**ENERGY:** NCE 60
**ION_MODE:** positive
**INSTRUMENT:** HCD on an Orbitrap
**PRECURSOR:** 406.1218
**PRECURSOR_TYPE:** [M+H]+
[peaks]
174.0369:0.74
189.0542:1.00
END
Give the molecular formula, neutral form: C22H19N3O3S
Ontology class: Organic acids and derivatives / Carboxylic acids and derivatives
Give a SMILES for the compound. O=C(Cc1csc(-c2ccccc2)n1)NC(Cc1c[nH]c2ccccc12)C(=O)O
